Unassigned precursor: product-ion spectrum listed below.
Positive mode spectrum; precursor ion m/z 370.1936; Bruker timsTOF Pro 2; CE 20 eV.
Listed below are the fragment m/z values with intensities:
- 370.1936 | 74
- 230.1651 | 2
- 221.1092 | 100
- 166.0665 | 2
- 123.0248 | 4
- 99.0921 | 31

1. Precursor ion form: [M+H]+
2. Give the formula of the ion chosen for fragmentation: C21H25FN3O2+
3. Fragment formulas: 221.1092 C12H14FN2O+; 123.0248 C7H4FO+; 99.0921 C5H11N2+
4. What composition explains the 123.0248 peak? C7H4FO+
5. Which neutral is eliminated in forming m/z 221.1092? C9H11NO
6. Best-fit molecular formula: C21H24FN3O2
7. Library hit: N-(3,4-dimethylphenyl)-2-[4-(4-fluorobenzoyl)piperazin-1-yl]acetamide
8. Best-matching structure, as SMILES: c1(F)ccc(C(=O)N2CCN(CC(=O)Nc3ccc(C)c(C)c3)CC2)cc1
